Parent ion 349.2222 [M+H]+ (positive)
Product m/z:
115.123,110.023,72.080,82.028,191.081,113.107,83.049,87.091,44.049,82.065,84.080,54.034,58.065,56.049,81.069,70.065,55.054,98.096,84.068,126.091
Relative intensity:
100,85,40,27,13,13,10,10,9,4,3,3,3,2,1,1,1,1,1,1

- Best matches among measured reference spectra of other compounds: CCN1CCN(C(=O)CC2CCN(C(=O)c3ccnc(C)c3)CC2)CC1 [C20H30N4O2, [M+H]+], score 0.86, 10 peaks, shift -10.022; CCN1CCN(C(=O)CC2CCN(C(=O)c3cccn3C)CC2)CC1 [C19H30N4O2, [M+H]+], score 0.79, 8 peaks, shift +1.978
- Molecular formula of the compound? C18H28N4O3
- Label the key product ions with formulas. 191.081 C10H11N2O2+; 115.123 C6H15N2+; 113.107 C6H13N2+; 110.023 C5H4NO2+; 87.091 C4H11N2+; 83.049 C5H7O+; 82.028 C4H4NO+; 72.080 C4H10N+
- Groups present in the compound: amide, tertiary amine, piperidine, piperazine
- Annotation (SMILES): CCN1CCN(C(=O)CC2CCN(C(=O)c3ocnc3C)CC2)CC1
- Which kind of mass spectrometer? Orbitrap ID-X
- Collision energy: 60% (normalized)
